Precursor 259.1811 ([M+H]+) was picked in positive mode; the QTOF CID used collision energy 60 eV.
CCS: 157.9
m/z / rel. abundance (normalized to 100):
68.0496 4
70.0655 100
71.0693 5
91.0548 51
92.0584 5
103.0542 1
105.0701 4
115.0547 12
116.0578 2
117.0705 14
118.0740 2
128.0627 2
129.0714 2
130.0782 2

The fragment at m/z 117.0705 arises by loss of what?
C7H14N2O
Telltale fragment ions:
91.0548 = benzyl/tropylium; 70.0655 = pyrrolinium (proline/pyrrolidine immonium)
Which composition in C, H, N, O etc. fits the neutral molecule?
C16H22N2O
Structural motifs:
amide; secondary amine; benzene ring; pyrrolidine
What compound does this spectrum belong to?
2-benzyl-1-[(2S)-pyrrolidine-2-carbonyl]pyrrolidine
Proposed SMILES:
O=C(C1CCCN1)N1CCCC1Cc1ccccc1
